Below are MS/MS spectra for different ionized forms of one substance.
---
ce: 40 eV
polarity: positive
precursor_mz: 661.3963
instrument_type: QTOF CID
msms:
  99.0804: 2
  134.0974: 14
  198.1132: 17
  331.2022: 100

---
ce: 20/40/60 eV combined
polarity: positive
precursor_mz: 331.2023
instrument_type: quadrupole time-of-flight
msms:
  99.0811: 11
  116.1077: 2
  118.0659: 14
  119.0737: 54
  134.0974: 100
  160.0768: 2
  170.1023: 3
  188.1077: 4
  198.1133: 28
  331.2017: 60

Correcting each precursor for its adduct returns 330.1945 from 661.3963 as [2M+H]+; 330.1950 from 331.2023 as [M+H]+.
1. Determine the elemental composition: C19H26N2O3
2. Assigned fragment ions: from the [M+H]+ precursor, 198.1133 C10H16NO3+; 134.0974 C9H12N+; 119.0737 C8H9N+; 118.0659 C8H8N+; 99.0811 C6H11O+
3. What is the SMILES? CCc1ccccc1N1CC(C(=O)NC(C)C2CCCO2)CC1=O
